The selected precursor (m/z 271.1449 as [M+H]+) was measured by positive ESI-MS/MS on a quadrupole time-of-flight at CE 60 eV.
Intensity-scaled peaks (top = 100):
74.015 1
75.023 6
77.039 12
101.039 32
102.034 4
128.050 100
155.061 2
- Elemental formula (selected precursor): C16H19N2O2+
- What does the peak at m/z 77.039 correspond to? C6H5+
- What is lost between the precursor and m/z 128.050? C7H13NO2
- Formula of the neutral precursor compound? C16H18N2O2
- Anyone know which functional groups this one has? amide, benzene ring, pyridine, morpholine
- SMILES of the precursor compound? c12ccccc1ccnc2C(=O)N1C(C)COCC1C
